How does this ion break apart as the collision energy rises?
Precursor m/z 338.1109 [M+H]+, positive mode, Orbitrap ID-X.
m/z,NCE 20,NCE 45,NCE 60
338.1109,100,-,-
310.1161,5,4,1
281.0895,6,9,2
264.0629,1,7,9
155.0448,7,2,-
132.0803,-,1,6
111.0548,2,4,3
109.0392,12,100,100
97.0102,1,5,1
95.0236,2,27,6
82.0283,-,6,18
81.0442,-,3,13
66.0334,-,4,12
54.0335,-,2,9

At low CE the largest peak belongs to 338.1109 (C16H15F3N3O2+); by high CE, 109.0392 (C5H5N2O+) is largest.
Q: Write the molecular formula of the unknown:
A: C16H14F3N3O2
Q: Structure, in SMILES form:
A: COc1nccc(C(=O)N2CCC(C(F)(F)F)c3ccccc32)n1
